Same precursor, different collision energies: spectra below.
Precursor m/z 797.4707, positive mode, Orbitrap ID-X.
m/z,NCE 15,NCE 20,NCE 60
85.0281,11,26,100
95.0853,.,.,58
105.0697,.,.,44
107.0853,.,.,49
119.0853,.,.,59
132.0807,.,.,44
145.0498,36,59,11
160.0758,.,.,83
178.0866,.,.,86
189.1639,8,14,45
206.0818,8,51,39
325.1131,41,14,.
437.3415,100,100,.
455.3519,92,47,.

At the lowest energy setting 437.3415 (C30H45O2+) is the base peak; at the highest, 85.0281 (C4H5O2+) is.
Adduct: [M+H]+
Formula: C42H68O14
Class: Prenol lipids / Terpene glycosides
Np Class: Terpenoids > Triterpenoids > Oleanane triterpenoids
Smiles: C1(C)(C)CCC2(C(=O)O)CCC3(C)C(=CCC4C5(C)CCC(OC6OC(CO)C(O)C(O)C6OC6OC(CO)C(O)C(O)C6O)C(C)(CO)C5CCC43C)C2C1
Name: (3beta,5xi,9xi)-3-{[2-O-(beta-D-Glucopyranosyl)-beta-D-glucopyranosyl]oxy}-23-hydroxyolean-12-en-28-oic acid
Main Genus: Hedera
